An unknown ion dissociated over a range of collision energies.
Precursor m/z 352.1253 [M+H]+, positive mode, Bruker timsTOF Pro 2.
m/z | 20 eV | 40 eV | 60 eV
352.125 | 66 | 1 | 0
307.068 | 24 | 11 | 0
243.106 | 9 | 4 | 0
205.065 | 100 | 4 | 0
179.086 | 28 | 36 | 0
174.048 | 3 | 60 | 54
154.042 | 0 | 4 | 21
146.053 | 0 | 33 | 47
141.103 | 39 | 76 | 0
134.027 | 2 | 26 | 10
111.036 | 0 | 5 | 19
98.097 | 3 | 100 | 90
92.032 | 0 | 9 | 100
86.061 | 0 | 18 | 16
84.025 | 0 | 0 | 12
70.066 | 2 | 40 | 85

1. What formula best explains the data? C12H19F2N5O3S
2. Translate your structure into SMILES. c1(NC(=O)N2CCC(S(=O)(=O)NCC)C2)cnn(CC(F)F)c1
3. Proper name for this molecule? N-[1-(2,2-difluoroethyl)-1H-pyrazol-4-yl]-3-(ethylsulfamoyl)pyrrolidine-1-carboxamide
